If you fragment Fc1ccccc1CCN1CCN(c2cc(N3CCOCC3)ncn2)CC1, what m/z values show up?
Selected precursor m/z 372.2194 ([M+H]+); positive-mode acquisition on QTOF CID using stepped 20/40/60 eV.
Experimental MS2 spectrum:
103.055=4
123.062=7
136.084=4
137.073=3
149.084=4
163.099=5
193.109=9
207.125=83
233.140=18
235.156=3
372.220=100
